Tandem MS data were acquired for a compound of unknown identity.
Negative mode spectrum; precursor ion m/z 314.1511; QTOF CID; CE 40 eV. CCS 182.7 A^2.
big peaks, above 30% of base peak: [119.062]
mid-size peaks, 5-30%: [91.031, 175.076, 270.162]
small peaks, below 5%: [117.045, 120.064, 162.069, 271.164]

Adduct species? [M-H]-. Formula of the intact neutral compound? C17H21N3O3. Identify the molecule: rac-(3aR,7aR)-2-(2-cyclopropylpyrimidine-4-carbonyl)-octahydro-1H-isoindole-3a-carboxylic acid. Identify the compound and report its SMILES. O=C(c1ccnc(C2CC2)n1)N1CC2CCCCC2(C(=O)O)C1.
